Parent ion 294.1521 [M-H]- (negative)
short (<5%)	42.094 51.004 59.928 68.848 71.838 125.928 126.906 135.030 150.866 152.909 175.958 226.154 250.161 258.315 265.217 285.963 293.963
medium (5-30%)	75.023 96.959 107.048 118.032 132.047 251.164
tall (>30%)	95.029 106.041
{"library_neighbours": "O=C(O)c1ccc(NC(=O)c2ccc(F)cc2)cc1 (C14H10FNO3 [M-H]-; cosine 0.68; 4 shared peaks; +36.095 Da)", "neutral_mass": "295.1584", "formula": "C16H22FNO3", "fragments": "250.161 C15H21FNO-; 106.041 C7H6O-; 95.029 C6H4F-; 75.023 C6H3-", "smiles": "CCCC1(CO)CCN(C(C(=O)O)c2ccccc2F)C1", "instrument": "Bruker timsTOF Pro 2", "collision_energy": "40 eV", "ccs": "179.8"}
